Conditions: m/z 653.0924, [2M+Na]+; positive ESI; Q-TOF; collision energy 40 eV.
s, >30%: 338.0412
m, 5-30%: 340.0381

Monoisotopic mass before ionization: 315.0511
Composition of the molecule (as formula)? C12H14FN3O2S2
What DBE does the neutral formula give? 7
